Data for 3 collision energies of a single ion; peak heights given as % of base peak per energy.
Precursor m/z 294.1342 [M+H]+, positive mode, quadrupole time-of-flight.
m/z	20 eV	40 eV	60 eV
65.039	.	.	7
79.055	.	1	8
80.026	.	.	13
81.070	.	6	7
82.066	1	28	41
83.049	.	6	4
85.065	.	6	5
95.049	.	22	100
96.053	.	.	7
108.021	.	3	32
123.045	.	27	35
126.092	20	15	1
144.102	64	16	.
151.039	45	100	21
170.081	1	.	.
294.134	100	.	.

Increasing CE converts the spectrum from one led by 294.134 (C15H20NO5+) to one led by 95.049 (C6H7O+).
Formula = C15H19NO5
Smiles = c1(C(=O)N2CCC(CC(=O)O)CC2)cc(OC)ccc1O
